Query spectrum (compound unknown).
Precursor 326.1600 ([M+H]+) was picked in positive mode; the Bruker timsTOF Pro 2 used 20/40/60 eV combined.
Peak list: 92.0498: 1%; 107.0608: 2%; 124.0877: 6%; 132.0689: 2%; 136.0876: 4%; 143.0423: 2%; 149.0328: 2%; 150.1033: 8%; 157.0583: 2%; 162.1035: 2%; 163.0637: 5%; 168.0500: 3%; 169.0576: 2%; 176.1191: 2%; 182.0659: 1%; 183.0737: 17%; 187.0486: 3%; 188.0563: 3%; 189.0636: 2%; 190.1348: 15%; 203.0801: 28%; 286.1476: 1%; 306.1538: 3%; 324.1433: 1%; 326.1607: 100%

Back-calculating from [M+H]+, 326.1600 - 1.0073 yields a neutral mass of 325.1527 Da.
Within 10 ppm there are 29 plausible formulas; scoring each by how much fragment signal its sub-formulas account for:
C10H24N5O5P +3.7 ppm, 72%
C15H18F3N5 +4.0 ppm, 92%
C9H20FN7O5 +5.3 ppm, 80%
The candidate C15H18F3N5 wins on explained fragment intensity; error +4.0 ppm, RDBE 8.
Candidate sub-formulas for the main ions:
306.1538 C15H18F2N5+, loss of hydrogen fluoride (FH)
203.0801 C9H10F3N2+, loss of C6H9N3
190.1348 C11H16N3+, loss of C4H3F3N2
183.0737 C9H9F2N2+, loss of C6H10FN3
150.1033 C8H12N3+, loss of C7H7F3N2
136.0876 C7H10N3+, loss of C8H9F3N2
124.0877 C6H10N3+, loss of C9H9F3N2
Hence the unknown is Cc1cnc(N2CCCC(c3ncc(C(F)(F)F)[nH]3)C2)nc1C, corresponding to C15H18F3N5.
